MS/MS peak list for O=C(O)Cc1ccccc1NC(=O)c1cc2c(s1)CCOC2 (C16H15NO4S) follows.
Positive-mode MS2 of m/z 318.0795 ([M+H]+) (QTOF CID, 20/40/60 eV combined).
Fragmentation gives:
- 109.011 20 (C6H5S+)
- 134.061 12 (C8H8NO+)
- 137.006 62 (C7H5OS+)
- 167.017 100 (C8H7O2S+)
CCS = 173.0
